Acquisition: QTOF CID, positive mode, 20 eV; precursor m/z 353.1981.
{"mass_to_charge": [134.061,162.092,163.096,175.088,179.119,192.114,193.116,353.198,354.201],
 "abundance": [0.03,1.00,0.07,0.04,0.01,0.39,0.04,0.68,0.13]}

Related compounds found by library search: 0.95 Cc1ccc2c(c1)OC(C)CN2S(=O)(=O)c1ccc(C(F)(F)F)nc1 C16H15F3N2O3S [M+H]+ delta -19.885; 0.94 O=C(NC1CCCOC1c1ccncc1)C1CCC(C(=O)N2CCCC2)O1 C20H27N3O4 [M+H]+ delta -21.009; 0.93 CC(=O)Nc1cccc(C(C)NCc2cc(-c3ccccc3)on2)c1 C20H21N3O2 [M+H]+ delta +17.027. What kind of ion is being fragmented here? [M+H]+. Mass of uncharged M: 352.1899. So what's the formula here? C20H24N4O2. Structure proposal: O=C(Nc1cnc2c(c1)CCCC2)NC1CCCOC1c1ccncc1.
